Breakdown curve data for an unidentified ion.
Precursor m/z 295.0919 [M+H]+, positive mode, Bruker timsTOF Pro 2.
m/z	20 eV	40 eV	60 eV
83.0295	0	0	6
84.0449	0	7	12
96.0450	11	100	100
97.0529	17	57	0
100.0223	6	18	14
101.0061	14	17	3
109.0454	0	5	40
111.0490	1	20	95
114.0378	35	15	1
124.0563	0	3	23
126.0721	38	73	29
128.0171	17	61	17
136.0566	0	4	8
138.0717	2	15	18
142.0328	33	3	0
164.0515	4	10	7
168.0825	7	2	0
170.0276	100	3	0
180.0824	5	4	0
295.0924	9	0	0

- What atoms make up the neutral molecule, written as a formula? C14H15FN2O2S
- SMILES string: Cc1cc(CSCC(=O)Nc2ccc(C)c(F)c2)on1
- Compound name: N-(3-fluoro-4-methylphenyl)-2-{[(3-methyl-1,2-oxazol-5-yl)methyl]sulfanyl}acetamide
